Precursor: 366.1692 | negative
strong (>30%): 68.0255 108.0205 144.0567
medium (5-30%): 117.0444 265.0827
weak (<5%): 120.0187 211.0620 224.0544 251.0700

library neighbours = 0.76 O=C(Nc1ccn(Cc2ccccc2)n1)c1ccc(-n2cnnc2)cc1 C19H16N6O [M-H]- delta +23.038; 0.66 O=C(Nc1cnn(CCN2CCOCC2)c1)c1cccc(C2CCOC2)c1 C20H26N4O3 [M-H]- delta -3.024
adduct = [M-H]-
formula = C18H21N7O2
precursor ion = C18H20N7O2-
smiles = O=C(Nc1cnn(CCN2CCOCC2)c1)c1ccc(-n2cnnc2)cc1
instrument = Bruker timsTOF Pro 2
collision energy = 60 eV
ccs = 202.0
